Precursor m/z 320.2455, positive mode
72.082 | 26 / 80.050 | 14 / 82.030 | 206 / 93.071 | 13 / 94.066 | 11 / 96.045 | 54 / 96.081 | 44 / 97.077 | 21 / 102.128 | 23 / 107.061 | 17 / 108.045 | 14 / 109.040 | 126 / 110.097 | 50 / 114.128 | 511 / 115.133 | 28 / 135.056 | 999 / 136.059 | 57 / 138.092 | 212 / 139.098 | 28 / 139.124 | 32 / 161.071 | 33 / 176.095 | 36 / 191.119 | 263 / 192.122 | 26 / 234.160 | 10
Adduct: [M+H]+
Candidate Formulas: C17H29N5O (+3.2 ppm), C17H37NS2 (+4.6 ppm), C16H33NO5 (+7.4 ppm); 7 CHNOPSFCl formulas within 10 ppm
Formula: C17H29N5O
Precursor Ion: C17H30N5O+
Fragments: 138.092 C8H12NO+, 114.128 C7H16N+, 110.097 C7H12N+, 96.081 C6H10N+, 82.030 C4H4NO+
Name: ({1-[(2-tert-butyl-1,3-oxazol-4-yl)methyl]-1H-1,2,3-triazol-4-yl}methyl)bis(propan-2-yl)amine
Smiles: CC(C)N(Cc1cn(Cc2coc(C(C)(C)C)n2)nn1)C(C)C
Instrument: Bruker timsTOF Pro 2
Collision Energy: 40 eV
Ccs: 186.7
